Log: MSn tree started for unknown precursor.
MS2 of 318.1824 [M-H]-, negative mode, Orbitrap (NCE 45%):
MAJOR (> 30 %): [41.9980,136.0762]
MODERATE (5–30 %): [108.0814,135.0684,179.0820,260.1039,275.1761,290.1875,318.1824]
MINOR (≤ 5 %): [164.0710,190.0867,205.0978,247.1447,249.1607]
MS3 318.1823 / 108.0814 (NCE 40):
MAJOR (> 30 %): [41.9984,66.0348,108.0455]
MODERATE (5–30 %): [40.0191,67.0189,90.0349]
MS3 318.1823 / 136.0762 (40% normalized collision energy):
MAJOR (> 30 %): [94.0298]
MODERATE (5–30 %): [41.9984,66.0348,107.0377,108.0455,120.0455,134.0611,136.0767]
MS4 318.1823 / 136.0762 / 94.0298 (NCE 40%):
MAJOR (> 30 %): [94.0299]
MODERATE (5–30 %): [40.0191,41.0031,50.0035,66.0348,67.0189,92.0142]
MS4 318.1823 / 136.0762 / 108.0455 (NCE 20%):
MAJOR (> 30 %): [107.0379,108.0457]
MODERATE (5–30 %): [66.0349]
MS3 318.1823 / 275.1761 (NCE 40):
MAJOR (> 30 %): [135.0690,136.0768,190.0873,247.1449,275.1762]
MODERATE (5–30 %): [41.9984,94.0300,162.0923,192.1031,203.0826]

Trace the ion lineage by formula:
C17H24N3O3-, minus C10H14N2O3 gives C7H10N-
C17H24N3O3-, minus C9H14N2O2 gives C8H10NO-, minus C3H6 gives C5H4NO-
C17H24N3O3-, minus C9H14N2O2 gives C8H10NO-, minus C2H4 gives C6H6NO-
C17H24N3O3-, minus CHNO gives C16H23N2O2-
1. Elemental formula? C17H25N3O3
2. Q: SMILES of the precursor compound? CC(C)CC1C(=O)NCCN1C(=O)c1cc(C(C)C)[nH]c(=O)c1
